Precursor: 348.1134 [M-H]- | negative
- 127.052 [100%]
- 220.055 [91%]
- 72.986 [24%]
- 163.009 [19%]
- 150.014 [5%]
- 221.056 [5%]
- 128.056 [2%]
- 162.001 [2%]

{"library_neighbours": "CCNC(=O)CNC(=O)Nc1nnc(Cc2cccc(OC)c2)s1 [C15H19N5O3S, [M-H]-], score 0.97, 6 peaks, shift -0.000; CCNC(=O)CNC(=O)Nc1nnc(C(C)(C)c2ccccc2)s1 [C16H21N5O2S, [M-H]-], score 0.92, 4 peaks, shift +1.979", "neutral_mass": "349.1209", "formula": "C15H19N5O3S", "fragments": "220.055 C10H10N3OS-, 127.052 C5H7N2O2-", "groups": "amide; methoxy; urea; benzene ring", "smiles": "CCNC(=O)CNC(=O)Nc1nnc(Cc2ccc(OC)cc2)s1", "instrument": "Bruker timsTOF Pro 2", "collision_energy": "40 eV", "ccs": "203.4"}
